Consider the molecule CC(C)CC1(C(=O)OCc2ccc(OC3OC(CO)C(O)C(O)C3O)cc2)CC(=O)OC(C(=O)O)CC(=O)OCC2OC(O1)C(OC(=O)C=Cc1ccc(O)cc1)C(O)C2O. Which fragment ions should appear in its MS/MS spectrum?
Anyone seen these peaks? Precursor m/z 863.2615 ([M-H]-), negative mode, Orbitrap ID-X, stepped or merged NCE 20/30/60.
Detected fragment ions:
(187.040 : 100);(157.014 : 29);(205.050 : 26);(145.029 : 20);(159.045 : 18);(115.003 : 17);(217.034 : 17);(153.055 : 16);(163.040 : 14);(119.050 : 14);(161.060 : 13);(171.066 : 11);(133.066 : 11);(71.013 : 11);(113.024 : 9);(99.008 : 8);(117.034 : 8);(85.029 : 7);(83.013 : 7);(127.076 : 6)
